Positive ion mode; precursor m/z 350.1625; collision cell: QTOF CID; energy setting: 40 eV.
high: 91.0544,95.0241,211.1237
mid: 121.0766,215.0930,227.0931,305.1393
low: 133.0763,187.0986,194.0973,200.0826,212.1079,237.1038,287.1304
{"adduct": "[M+H]+", "candidate_formulas": "C19H19N5O2 (+3.9 ppm), C19H27NOS2 (+5.2 ppm), C16H20F5N3 (-7.2 ppm); 51 CHNOPSFCl formulas within 10 ppm", "formula": "C19H19N5O2", "rdbe": "13", "smiles": "c1(CN(CC(N)=O)c2cccc(NC(=O)c3cc[nH]n3)c2)ccccc1"}
